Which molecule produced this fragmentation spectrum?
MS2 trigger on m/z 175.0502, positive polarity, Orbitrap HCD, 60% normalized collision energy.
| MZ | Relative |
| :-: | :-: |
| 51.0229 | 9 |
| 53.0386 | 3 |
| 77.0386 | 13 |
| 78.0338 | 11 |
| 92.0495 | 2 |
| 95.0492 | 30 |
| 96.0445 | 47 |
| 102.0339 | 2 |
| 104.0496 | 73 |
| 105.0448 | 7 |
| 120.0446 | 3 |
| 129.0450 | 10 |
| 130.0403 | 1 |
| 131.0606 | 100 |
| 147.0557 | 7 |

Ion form [M+H]+; neutral M computed as 175.0502 - 1.0073 = 174.0429.
Exam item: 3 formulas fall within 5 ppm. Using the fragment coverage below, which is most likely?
C9H6N2O2 0.0 ppm, 100%
C6H10ClF3 +3.5 ppm, 0%
C4H7ClN6 +4.9 ppm, 4%
m/z 131.0606 -> C8H7N2+ (from C9H6N2O2); no match within C4H7ClN6.
Fragments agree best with C9H6N2O2, which has 8 rings plus double bonds and a 0.0 ppm error.
Top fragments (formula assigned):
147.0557 C8H7N2O+, loss of carbon monoxide (CO)
131.0606 C8H7N2+, loss of carbon dioxide (CO2)
129.0450 C8H5N2+, loss of formic acid (or H2O + CO) (CH2O2)
Substructure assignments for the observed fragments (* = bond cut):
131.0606 *c1ccc2ccncc2n1
129.0450 *c1ccc2ccncc2n1
Answer: 1,7-NAPHTHYRIDINE-2-CARBOXYLIC ACID; C9H6N2O2; O=C(O)c1ccc2ccncc2n1
